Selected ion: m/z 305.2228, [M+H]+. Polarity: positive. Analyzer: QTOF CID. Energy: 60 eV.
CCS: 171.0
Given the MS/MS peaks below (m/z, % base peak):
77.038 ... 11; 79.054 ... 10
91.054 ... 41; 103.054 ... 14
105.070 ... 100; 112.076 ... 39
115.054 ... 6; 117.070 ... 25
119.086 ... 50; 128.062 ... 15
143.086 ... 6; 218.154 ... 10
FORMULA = C18H28N2O2
GROUPS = amide, tertiary amine, benzene ring, morpholine
SMILES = c1cc(C)ccc1CCCC(=O)N(C)CCN1CCOCC1
